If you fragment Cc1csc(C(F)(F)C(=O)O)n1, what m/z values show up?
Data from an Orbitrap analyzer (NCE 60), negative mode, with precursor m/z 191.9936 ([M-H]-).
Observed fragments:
98.007  1.00
52.019  0.67
70.996  0.12
